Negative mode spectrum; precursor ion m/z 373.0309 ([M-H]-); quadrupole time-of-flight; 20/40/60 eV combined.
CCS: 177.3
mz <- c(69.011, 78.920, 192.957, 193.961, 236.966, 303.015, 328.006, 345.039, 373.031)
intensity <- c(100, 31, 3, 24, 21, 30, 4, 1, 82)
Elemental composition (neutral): C16H15BrN4O2. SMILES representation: O=C(c1[nH]c2ccccc2c1Br)N1CCCCC1c1ncon1.
